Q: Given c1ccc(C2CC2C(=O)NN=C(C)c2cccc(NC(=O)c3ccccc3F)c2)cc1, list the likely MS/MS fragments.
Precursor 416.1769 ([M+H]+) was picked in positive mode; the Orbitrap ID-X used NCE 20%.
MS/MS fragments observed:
1) 117.0697;8 [C9H9+]
2) 123.0245;2 [C7H4FO+]
3) 132.0808;2 [C9H10N+]
4) 145.0646;45 [C10H9O+]
5) 160.0756;3 [C10H10NO+]
6) 255.0930;19 [C15H12FN2O+]
7) 257.1087;6 [C15H14FN2O+]
8) 272.1198;100 [C15H15FN3O+]
9) 345.1403;3
10) 416.1775;55 [C25H23FN3O2+]
